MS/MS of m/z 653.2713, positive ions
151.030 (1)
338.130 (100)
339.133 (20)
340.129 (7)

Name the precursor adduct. [2M+Na]+. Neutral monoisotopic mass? 315.1405. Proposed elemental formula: C17H21N3OS. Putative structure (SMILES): CN(Cc1cscn1)C(=O)NCC1CCCc2ccccc21. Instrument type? Bruker timsTOF Pro 2. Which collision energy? 40 eV. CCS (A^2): 243.7.
